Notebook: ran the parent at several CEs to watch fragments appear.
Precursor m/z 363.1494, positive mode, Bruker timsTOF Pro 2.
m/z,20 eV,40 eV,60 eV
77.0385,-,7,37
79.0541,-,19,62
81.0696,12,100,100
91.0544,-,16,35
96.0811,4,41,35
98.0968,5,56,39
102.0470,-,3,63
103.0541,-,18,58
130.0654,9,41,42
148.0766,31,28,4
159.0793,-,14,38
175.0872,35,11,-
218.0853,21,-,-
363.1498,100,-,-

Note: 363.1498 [C17H23N4O3S+] is the top peak at low CE, replaced by 81.0696 [C6H9+] once the energy is high.
adduct: [M+H]+
fragments: 218.0853 C9H16NO3S+; 98.0968 C6H12N+; 96.0811 C6H10N+; 81.0696 C6H9+; 79.0541 C6H7+; 77.0385 C6H5+
formula: C17H22N4O3S
smiles: CS(=O)(=O)C1CCCCC1NC(=O)Cn1cc(-c2ccccc2)nn1
